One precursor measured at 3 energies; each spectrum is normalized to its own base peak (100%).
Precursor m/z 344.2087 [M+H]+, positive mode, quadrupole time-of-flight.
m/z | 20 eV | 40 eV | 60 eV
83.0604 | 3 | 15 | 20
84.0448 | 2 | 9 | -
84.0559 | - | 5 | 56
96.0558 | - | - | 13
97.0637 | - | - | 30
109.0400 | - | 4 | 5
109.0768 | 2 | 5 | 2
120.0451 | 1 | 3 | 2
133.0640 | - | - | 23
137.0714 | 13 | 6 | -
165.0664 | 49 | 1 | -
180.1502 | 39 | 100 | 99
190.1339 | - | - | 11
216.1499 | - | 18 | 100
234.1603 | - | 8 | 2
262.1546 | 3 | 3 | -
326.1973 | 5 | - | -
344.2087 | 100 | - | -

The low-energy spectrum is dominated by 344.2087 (C18H26N5O2+), the high-energy spectrum by 216.1499 (C13H18N3+).
1. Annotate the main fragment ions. 216.1499 C13H18N3+; 190.1339 C11H16N3+; 180.1502 C10H18N3+; 165.0664 C8H9N2O2+; 137.0714 C7H9N2O+; 96.0558 C4H6N3+; 84.0559 C3H6N3+; 83.0604 C4H7N2+
2. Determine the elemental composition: C18H25N5O2
3. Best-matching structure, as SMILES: C(Cc1nc(C2CC2)no1)C(=O)Nc1cc(CC2CCCCC2)n[nH]1
4. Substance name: N-[3-(cyclohexylmethyl)-1H-pyrazol-5-yl]-3-(3-cyclopropyl-1,2,4-oxadiazol-5-yl)propanamide
